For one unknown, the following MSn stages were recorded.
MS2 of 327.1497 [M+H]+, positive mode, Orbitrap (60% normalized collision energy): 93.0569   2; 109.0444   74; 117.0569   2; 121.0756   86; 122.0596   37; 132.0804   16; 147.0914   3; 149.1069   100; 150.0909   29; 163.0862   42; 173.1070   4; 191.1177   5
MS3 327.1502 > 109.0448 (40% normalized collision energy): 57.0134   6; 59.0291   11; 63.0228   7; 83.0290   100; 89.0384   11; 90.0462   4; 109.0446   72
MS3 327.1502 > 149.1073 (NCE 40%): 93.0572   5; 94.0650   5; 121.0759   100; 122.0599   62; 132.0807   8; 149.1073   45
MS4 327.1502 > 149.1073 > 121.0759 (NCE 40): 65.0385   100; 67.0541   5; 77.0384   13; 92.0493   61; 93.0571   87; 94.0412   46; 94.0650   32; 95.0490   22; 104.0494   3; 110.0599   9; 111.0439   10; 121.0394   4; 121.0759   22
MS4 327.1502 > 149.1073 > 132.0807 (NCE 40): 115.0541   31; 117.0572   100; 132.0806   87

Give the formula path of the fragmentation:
C19H20FN2O2+ -(C12H14N2O2)-> C7H6F+
C19H20FN2O2+ -(C10H7FO2)-> C9H13N2+ -(C2H4)-> C7H9N2+
C19H20FN2O2+ -(C10H7FO2)-> C9H13N2+ -(H3N)-> C9H10N+
1. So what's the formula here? C19H19FN2O2
2. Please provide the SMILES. CC(=O)Nc1cccc2c1CCCN2C(=O)Cc1cccc(F)c1
